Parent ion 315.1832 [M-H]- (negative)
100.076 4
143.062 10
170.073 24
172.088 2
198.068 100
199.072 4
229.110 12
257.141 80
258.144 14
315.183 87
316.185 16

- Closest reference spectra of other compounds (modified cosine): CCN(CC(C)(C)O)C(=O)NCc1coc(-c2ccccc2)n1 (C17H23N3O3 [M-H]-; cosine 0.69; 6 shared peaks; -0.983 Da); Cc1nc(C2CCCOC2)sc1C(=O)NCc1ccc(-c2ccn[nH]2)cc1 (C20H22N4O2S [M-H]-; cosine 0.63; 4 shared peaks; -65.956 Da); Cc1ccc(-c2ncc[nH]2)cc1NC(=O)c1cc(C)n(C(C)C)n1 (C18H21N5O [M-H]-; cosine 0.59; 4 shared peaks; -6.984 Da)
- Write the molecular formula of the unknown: C17H24N4O2
- Fragment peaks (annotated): 257.141 C14H17N4O-; 229.110 C12H13N4O-; 198.068 C11H8N3O-; 170.073 C10H8N3-; 143.062 C9H7N2-
- Determine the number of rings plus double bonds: 8
- Substance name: 3-ethyl-3-(2-hydroxy-2-methylpropyl)-1-{[3-(1H-imidazol-1-yl)phenyl]methyl}urea
- Which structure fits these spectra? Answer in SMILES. CCN(CC(C)(C)O)C(=O)NCc1cccc(-n2ccnc2)c1
- Instrument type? Bruker timsTOF Pro 2
- Energy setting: 20 eV
- Collision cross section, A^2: 180.3
